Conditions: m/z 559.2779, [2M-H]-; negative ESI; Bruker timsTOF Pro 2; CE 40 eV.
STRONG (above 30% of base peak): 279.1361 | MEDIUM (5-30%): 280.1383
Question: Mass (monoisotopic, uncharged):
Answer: 280.1423
Question: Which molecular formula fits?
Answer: C14H20N2O4
Question: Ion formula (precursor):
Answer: C28H39N4O8-
Question: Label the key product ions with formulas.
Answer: 279.1361 C14H19N2O4-
Question: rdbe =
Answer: 6
